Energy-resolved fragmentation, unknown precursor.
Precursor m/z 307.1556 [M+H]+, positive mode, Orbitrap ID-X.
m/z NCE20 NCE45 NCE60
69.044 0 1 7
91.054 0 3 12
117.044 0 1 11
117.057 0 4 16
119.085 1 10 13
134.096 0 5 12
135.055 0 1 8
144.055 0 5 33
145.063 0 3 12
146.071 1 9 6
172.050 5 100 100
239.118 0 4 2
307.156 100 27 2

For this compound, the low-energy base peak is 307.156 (C18H19N4O+) and the high-energy base peak is 172.050 (C9H6N3O+).
fragments	172.050 C9H6N3O+; 145.063 C8H7N3+; 144.055 C8H6N3+; 134.096 C9H12N+; 119.085 C9H11+; 117.057 C8H7N+
formula	C18H18N4O
smiles	n1cc(C(=O)Nc2c(C)cc(C)cc2C)ccc1-n1cccn1
